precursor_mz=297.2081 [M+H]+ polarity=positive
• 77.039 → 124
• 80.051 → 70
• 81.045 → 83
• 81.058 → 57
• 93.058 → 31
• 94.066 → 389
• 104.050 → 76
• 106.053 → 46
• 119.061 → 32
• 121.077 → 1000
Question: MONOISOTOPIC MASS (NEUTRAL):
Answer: 296.2001
Question: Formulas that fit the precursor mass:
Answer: C15H25FN4O (-1.4 ppm), C18H24N4 (+2.5 ppm), C14H30ClFN2O (-7.6 ppm); 13 CHNOPSFCl formulas within 10 ppm
Question: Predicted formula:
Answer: C18H24N4
Question: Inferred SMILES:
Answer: c1cncc(CNC2CCCc3cn(C4CCCC4)nc32)c1
Question: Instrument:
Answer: Bruker timsTOF Pro 2
Question: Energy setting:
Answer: 60 eV
Question: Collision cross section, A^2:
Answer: 174.2
